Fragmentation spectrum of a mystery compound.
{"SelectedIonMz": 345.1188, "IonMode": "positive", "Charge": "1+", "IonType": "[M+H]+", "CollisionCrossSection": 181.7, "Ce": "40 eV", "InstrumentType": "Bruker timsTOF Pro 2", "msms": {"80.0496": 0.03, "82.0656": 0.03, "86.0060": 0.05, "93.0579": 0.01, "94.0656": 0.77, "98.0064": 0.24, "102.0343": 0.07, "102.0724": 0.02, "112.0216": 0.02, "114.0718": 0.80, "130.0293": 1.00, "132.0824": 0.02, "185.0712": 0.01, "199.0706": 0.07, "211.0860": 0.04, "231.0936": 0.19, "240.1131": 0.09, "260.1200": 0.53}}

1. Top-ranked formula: C17H17FN4OS
2. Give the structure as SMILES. N#Cc1ccc(C(=O)NCC2CC(F)CN2Cc2nccs2)cc1
